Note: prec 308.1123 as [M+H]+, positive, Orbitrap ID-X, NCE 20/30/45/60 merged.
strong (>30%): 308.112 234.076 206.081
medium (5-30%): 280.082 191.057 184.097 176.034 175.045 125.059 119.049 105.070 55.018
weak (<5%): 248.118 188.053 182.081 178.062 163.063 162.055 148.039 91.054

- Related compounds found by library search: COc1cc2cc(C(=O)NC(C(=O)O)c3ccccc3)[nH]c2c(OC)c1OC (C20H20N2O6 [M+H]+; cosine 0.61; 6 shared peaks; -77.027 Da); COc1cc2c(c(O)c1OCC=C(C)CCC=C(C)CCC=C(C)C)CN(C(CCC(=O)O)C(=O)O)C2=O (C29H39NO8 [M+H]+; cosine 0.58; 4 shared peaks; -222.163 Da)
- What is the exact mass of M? 307.1056
- Formula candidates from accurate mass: C14H12F3N5 (+1.8 ppm), C15H17NO6 (-1.8 ppm), C11H13F4N5O (-2.0 ppm), C13H17ClF3N3 (-4.2 ppm); 17 CHNOPSFCl formulas within 5 ppm
- Best-fit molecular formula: C15H17NO6
- Precursor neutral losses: C2H4 (ethylene) to 280.082
- Output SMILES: CCOC(=O)c1cc(-c2c(OC)cc(OC)cc2OC)no1
